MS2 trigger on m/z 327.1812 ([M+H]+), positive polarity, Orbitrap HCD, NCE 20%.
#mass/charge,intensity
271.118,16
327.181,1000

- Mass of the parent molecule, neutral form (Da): 326.1743
- Composition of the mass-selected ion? C18H23N4O2+
- State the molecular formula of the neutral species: C18H22N4O2
- Elucidated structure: CCC(=O)Nc1nn(CC(C)C)c2nc3ccc(OC)cc3cc12
